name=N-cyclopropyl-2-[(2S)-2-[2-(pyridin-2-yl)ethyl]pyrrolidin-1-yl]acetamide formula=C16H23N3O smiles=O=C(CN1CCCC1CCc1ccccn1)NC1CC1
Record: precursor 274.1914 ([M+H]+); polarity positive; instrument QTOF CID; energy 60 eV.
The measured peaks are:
strong (>30%): 93.058 [C6H7N+] 117.058 [C8H7N+] 118.066 [C8H8N+] 130.066 [C9H8N+]
medium (5-30%): 91.055 [C7H7+] 92.050 [C6H6N+] 96.081 [C6H10N+] 106.066 [C7H8N+] 110.097 [C7H12N+] 132.082 [C9H10N+] 144.082 [C10H10N+] 160.113 [C11H14N+]
CCS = 164.3
